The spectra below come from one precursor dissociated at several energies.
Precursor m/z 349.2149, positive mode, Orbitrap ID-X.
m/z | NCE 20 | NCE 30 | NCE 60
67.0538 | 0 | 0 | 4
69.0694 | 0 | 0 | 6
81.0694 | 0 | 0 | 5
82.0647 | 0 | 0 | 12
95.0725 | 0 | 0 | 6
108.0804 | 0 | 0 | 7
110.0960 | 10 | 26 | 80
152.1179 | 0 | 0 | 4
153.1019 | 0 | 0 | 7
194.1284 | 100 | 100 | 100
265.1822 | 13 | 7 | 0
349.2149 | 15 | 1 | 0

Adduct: [M+H]+
Formula: C17H25FN6O
Smiles: CCc1ncnc(N(C)CC2CCN(Cc3noc(C)n3)CC2)c1F
